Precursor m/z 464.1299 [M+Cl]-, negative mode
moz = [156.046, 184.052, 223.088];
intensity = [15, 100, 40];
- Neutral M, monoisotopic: 429.1601
- Formula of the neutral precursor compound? C24H20FN5O2
- Which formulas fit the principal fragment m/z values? 223.088 C14H11N2O-, 184.052 C10H6N3O-, 156.046 C10H6NO-
- Give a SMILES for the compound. CC(NC(=O)c1cn[nH]c1-c1ccccc1F)c1ccc(NC(=O)c2ccncc2)cc1
- Instrument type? Orbitrap ID-X
- CE: NCE 60%
